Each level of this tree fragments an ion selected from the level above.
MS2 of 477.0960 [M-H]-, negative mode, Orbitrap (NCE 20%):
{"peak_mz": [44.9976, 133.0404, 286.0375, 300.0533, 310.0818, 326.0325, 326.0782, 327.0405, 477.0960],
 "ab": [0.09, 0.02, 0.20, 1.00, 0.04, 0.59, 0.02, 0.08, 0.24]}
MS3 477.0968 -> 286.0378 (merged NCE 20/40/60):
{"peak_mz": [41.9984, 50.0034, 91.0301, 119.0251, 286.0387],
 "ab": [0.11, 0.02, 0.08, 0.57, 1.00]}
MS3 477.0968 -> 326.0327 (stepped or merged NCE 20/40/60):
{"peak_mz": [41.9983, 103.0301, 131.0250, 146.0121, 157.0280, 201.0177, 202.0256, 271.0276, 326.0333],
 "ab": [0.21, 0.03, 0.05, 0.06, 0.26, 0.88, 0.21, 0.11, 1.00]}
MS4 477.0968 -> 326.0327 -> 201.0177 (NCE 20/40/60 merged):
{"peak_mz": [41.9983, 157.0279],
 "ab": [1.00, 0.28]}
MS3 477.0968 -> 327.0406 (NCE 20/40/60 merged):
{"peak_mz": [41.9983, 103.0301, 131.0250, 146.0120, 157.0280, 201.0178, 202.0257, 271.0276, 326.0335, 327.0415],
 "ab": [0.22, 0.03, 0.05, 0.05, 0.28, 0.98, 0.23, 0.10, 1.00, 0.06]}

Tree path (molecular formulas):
C24H18ClN4O5- -(C10H9NO3)-> C14H9ClN3O2-
C24H18ClN4O5- -(C8H9NO2)-> C16H9ClN3O3- -(C7H6Cl)-> C9H3N3O3-
Question: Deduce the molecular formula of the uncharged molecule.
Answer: C24H19ClN4O5
Question: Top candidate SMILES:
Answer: c1cc(Cn2c(=O)c3ncccc3n(CC(=O)Nc3ccc4c(c3)OCCO4)c2=O)ccc1Cl
